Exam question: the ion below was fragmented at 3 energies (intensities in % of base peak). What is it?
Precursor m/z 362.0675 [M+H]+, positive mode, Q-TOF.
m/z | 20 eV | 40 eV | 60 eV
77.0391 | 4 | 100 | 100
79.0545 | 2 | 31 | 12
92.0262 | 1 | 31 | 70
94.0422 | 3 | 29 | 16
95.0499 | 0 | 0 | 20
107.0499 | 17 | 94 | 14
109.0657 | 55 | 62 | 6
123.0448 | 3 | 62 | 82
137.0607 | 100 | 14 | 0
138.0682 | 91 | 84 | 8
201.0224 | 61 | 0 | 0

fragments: 201.0224 C8H9O4S+; 92.0262 C6H4O+; 79.0545 C6H7+; 77.0391 C6H5+
formula: C15H14F3NO4S
name: 2,5-dimethoxy-N-[2-(trifluoromethyl)phenyl]benzene-1-sulfonamide
smiles: c1(OC)ccc(OC)cc1S(=O)(=O)Nc1ccccc1C(F)(F)F
